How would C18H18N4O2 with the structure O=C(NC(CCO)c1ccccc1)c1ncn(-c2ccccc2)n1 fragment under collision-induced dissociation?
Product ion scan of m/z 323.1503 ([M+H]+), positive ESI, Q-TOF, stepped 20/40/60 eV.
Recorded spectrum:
> 30 %: m/z 91.0547 / 172.0488
5–30 %: m/z 77.0387 / 79.0592 / 103.0517 / 115.0562 / 117.0436 / 144.0555 / 173.0591 / 174.0541 / 189.0787 / 189.0814
≤ 5 %: m/z 92.0515
